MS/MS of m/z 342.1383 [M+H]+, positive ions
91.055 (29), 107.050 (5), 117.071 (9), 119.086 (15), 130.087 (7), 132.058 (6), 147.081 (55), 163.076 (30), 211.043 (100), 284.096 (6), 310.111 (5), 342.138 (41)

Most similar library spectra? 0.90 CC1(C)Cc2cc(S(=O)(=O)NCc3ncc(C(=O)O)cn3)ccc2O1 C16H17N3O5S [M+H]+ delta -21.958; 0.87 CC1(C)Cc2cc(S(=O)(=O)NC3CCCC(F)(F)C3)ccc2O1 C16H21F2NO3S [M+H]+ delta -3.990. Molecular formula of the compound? C16H23NO5S. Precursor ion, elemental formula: C16H24NO5S+. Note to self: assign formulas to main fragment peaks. 284.096 C13H18NO4S+, 211.043 C10H11O3S+, 147.081 C10H11O+, 132.058 C9H8O+, 130.087 C6H12NO2+, 119.086 C9H11+, 117.071 C9H9+, 91.055 C7H7+. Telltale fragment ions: 91.055 = benzyl/tropylium. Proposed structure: COCC1CN(S(=O)(=O)c2ccc3c(c2)CC(C)(C)O3)CCO1. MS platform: Bruker timsTOF Pro 2. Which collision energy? stepped 20/40/60 eV.
